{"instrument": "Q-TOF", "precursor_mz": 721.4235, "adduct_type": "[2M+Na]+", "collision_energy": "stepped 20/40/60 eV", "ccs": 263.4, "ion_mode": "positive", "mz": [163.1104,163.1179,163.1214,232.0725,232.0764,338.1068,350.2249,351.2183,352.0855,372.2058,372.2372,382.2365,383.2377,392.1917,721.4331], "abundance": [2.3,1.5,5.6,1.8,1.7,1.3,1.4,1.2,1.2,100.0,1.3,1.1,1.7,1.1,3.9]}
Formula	C19H28FN3O2
Fragments	372.2058 C19H28FN3NaO2+, 163.1214 C8H16N2Na+
Smiles	CC(C)Oc1ccc(CNC(=O)N2CCC3CCC(C2)N3C)cc1F
